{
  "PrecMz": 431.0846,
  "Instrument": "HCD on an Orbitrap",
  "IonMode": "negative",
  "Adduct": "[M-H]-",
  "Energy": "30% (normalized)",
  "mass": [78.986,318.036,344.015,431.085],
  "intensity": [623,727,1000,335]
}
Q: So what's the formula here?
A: C21H21ClN2O4S
Q: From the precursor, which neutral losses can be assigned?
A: C4H9NO (morpholine) to 344.015
Q: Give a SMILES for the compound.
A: O=S(=O)(CC(=O)N1CCOCC1)c1cn(Cc2ccc(Cl)cc2)c2ccccc12
